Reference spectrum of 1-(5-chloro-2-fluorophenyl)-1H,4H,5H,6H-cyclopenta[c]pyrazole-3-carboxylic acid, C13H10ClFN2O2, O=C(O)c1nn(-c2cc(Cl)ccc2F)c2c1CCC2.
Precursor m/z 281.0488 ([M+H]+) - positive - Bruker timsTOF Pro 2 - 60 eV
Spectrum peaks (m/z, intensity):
major [over 30%]	128.991 [C6H3ClF+], 169.010
moderate [5 to 30%]	107.030, 108.985, 134.041, 156.002, 156.998
minor [up to 5%]	179.062
Collision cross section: 159.8
